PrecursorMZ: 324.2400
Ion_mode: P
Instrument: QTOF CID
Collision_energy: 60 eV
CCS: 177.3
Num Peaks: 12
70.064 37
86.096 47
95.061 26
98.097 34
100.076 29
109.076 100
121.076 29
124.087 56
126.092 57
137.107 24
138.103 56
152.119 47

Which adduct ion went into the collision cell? [M+H]+
What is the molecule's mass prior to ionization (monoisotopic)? 323.2321
Any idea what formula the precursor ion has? C16H30N5O2+
Base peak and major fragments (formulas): 152.119 C8H14N3+, 138.103 C7H12N3+, 126.092 C7H12NO+, 124.087 C6H10N3+, 109.076 C6H9N2+
Formula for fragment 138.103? C7H12N3+
Single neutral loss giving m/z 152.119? C8H16N2O2
Substructure-indicative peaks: 100.076 = methylene-morpholinium
Formula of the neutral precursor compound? C16H29N5O2
What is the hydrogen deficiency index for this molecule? 5
Functional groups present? amide; tertiary amine; morpholine; pyrazole
Library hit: 2-{2-[(dimethylamino)methyl]morpholin-4-yl}-N-(1,3,5-trimethyl-1H-pyrazol-4-yl)propanamide
Report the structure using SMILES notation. Cc1nn(C)c(C)c1NC(=O)C(C)N1CCOC(CN(C)C)C1
